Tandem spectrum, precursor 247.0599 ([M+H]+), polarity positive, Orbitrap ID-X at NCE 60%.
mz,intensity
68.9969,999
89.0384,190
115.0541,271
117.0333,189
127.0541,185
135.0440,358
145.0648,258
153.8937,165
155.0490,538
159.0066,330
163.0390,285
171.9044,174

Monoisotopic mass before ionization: 246.0528
What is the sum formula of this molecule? C13H10O5
Formula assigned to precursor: C13H11O5+
Class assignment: Benzenoids > Phenols > Benzenediols
functional_groups: phenol, benzene ring
SMILES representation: c1(O)cc(C=Cc2cc(O)cc(=O)o2)ccc1O
Name: hispidin
Taxa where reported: Inonotus hispidus, Phellinus linteus, Phaeolus schweinitzii, among others
